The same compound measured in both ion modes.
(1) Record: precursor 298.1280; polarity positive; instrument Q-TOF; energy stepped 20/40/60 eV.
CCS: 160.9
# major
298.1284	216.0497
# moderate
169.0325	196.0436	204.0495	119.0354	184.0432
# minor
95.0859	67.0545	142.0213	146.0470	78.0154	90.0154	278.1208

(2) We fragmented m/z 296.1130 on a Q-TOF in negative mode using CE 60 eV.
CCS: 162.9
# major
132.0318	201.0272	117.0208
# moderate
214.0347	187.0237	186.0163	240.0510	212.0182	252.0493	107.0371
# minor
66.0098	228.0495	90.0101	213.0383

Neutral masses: 297.1207 from 298.1280 as [M+H]+, 297.1203 from 296.1130 as [M-H]-.
1. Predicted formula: C13H14F3N5
2. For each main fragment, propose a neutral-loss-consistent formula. from the [M-H]- precursor, 240.0510 C9H5F3N5-; 214.0347 C7H3F3N5-; 187.0237 C6H2F3N4-; 132.0318 C5H2N5-; 117.0208 C5HN4-
3. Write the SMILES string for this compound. FC(F)(F)c1nc(N2CCC3CCCC32)c2nc[nH]c2n1
4. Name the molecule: 6-{octahydrocyclopenta[b]pyrrol-1-yl}-2-(trifluoromethyl)-9H-purine
